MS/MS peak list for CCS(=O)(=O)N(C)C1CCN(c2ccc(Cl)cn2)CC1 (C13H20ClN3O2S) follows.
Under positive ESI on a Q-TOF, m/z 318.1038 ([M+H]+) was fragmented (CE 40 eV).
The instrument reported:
large, >30%	141.0218 [C6H6ClN2+]
medium, 5-30%	111.9952 [C5H3ClN+]; 167.0373 [C8H8ClN2+]; 195.0693 [C10H12ClN2+]
small, <5%	131.0610 [C8H7N2+]; 139.0058 [C6H4ClN2+]; 179.0375 [C9H8ClN2+]; 180.0442; 193.0523 [C10H10ClN2+]
Collision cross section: 166.2
